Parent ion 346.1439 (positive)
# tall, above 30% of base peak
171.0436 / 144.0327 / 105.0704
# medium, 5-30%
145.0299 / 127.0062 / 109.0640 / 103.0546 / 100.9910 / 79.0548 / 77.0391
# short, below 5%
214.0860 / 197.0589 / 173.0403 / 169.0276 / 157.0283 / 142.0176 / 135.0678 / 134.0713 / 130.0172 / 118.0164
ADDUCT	[M+H]+
FORMULA	C17H20ClN5O
FRAGMENTS	171.0436 C6H8ClN4+; 105.0704 C8H9+; 103.0546 C8H7+; 79.0548 C6H7+; 77.0391 C6H5+
GROUPS	amide; benzene ring; piperazine; pyrimidine; aryl chloride
SMILES	Cc1ccccc1CC(=O)N1CCN(c2ncnc(N)c2Cl)CC1
INSTRUMENT	Bruker timsTOF Pro 2
COLLISION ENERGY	60 eV
CCS	167.6
